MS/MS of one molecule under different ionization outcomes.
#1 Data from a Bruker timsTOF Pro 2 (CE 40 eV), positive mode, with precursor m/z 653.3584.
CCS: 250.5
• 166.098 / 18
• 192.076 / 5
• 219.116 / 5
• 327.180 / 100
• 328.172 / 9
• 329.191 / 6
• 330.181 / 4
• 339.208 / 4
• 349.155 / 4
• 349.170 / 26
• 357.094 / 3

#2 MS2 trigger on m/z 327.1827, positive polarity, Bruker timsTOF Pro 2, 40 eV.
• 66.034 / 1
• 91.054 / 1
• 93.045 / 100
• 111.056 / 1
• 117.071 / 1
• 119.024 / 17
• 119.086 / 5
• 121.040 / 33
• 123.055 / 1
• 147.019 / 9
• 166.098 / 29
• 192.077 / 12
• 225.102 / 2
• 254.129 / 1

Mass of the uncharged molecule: 326.1756 from 653.3584 as [2M+H]+; 326.1754 from 327.1827 as [M+H]+.
1. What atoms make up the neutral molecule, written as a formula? C18H22N4O2
2. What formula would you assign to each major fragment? from the [M+H]+ precursor, 192.077 C9H10N3O2+, 166.098 C8H12N3O+, 121.040 C6H5N2O+, 119.024 C6H3N2O+, 93.045 C5H5N2+
3. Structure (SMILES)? CCc1ccccc1CNC(=O)Nc1ccnc(C(=O)N(C)C)c1
